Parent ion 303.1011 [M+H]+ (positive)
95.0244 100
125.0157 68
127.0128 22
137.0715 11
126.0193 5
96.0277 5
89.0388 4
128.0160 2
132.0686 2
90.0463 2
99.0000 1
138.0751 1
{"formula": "C15H15ClN4O", "diagnostic_ions": "125.0157 = chlorobenzyl", "smiles": "CC(C)n1cc(-c2nc(Cc3ccccc3Cl)no2)cn1", "instrument": "Bruker timsTOF Pro 2", "collision_energy": "40 eV", "ccs": "170.2"}
